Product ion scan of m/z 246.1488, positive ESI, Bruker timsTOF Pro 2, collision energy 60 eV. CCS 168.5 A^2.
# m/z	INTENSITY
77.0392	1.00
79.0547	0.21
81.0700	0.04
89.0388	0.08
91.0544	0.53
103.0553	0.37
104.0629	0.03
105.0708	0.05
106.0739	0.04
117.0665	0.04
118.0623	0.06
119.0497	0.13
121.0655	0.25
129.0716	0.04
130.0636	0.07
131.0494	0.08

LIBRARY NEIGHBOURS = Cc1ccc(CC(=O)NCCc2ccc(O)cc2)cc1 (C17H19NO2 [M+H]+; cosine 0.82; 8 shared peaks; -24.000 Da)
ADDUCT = [M+H-CH3OH]+
NEUTRAL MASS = 277.1678
CANDIDATE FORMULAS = C16H23NO3 (-0.2 ppm), C14H25F2NS (+0.6 ppm), C9H23N7OS (-2.7 ppm); 10 CHNOPSFCl formulas within 10 ppm
FORMULA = C16H23NO3
PRECURSOR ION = C15H20NO2+
FRAGMENTS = 103.0553 C8H7+, 91.0544 C7H7+, 77.0392 C6H5+
DIAGNOSTIC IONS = 91.0544 = benzyl/tropylium; 77.0392 = phenyl
RDBE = 6
SMILES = COCc1cccc(CC(=O)NCC2CCCC2O)c1
